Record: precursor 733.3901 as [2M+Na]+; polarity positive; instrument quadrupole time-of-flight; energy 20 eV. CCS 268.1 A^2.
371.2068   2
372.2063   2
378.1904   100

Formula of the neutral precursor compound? C19H25N5O2
